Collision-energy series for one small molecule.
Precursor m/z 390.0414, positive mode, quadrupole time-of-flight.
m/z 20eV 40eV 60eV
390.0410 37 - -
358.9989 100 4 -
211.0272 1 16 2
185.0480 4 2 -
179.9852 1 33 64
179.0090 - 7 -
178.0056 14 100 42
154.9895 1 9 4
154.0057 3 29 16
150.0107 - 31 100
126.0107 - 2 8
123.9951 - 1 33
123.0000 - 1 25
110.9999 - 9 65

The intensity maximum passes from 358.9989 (C17H9Cl2N2O3+) at low energy to 150.0107 (C8H5ClN+) at high energy.
1. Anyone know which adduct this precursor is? [M+H]+
2. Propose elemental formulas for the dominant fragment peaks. 358.9989 C17H9Cl2N2O3+; 211.0272 C9H8ClN2O2+; 179.9852 C8H3ClNO2+; 178.0056 C9H5ClNO+; 154.0057 C7H5ClNO+; 150.0107 C8H5ClN+; 123.9951 C6H3ClN+; 123.0000 C7H4Cl+
3. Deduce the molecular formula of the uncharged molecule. C18H13Cl2N3O3
4. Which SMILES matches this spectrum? CNC(=O)c1ccc(NC(=O)c2cc(-c3cccc(Cl)c3)no2)cc1Cl
